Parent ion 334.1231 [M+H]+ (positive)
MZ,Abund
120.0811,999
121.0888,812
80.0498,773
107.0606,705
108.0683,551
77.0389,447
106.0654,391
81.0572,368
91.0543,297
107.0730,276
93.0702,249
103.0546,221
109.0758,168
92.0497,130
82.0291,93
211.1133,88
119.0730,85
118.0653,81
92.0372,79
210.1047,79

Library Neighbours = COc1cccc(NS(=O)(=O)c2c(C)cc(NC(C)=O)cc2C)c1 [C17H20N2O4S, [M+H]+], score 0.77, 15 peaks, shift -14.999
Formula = C16H19N3O3S
Fragments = 121.0888 C8H11N+, 120.0811 C8H10N+, 80.0498 C5H6N+
Smiles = Cc1cc(NC(C)=O)cc(C)c1S(=O)(=O)Nc1ccc(C)cn1
Instrument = Bruker timsTOF Pro 2
Collision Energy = 60 eV
Ccs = 181.7
